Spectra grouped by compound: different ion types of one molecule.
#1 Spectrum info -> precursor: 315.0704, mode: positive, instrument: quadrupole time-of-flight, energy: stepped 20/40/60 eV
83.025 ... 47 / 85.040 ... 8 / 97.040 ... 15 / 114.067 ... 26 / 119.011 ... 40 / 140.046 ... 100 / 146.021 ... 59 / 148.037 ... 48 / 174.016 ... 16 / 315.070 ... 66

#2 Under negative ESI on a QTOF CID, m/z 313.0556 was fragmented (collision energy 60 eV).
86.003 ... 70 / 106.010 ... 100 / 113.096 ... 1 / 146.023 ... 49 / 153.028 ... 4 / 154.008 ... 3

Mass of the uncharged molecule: 314.0631 from 315.0704 as [M+H]+, 314.0629 from 313.0556 as [M-H]-.
{"formula": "C12H9F3N4O3", "fragments": "from the [M-H]- precursor, 146.023 C6H3F3N-; 106.010 C6HFN-", "smiles": "Cc1noc(CNC(=O)C(=O)Nc2cc(F)c(F)cc2F)n1"}
